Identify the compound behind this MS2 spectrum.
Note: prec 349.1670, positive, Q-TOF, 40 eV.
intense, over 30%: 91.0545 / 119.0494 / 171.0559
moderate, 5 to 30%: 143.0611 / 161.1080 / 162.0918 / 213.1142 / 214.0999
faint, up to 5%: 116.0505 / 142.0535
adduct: [M+H]+
formula: C20H20N4O2
groups: amide; benzene ring; pyrazole
smiles: Cc1cccc(C(=O)NCCNC(=O)c2cccc(-n3cccn3)c2)c1
